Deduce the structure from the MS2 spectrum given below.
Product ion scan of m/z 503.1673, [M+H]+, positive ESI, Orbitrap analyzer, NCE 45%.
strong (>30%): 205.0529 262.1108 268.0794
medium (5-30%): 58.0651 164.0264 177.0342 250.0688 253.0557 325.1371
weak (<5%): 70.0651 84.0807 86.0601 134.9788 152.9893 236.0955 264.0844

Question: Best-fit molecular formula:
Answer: C28H27ClN4OS
Question: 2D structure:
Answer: Cc1ccc(NCCN(C)CCNc2ccnc3cc(Cl)ccc23)c2c(=O)c3ccccc3sc12
